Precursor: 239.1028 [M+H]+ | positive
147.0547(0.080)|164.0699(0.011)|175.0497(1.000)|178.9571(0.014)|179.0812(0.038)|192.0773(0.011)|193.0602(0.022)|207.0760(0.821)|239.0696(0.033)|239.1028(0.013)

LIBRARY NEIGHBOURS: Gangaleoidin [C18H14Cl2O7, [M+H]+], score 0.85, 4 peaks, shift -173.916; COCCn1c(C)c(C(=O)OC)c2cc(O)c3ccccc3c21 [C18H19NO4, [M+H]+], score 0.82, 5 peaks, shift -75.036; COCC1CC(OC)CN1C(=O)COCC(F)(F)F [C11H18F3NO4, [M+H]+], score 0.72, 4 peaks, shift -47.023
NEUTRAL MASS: 238.0954
FORMULA: C11H14N2O4
FRAGMENTS: 207.0760 C10H11N2O3+; 179.0812 C9H11N2O2+; 175.0497 C9H7N2O2+; 147.0547 C8H7N2O+
CLASS: Benzene and substituted derivatives
NAME: Obtucarbamate A
SMILES: COC(=O)Nc1ccc(C)c(NC(=O)OC)c1
INSTRUMENT: Orbitrap ID-X
COLLISION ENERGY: 20% (normalized)
